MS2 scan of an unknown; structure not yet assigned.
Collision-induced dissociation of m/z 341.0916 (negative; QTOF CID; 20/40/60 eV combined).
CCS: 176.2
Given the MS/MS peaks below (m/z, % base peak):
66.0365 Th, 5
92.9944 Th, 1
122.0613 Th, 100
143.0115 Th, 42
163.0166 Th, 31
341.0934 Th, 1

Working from [M-H]-: M = 341.0916 + 1.0073 = 342.0989 Da.
formula_candidates=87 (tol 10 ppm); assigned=C16H14F4N2O2; error=-0.8 ppm; rdbe=9
Annotated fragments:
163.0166 C7H3F4-, loss of C9H10N2O2
143.0115 C7H2F3-, loss of C9H11FN2O2
122.0613 C7H8NO-, loss of C9H5F4NO
Final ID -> C1CCCc2c(CNC(=O)c3cc(C(F)(F)F)ccc3F)noc21 | C16H14F4N2O2
Remember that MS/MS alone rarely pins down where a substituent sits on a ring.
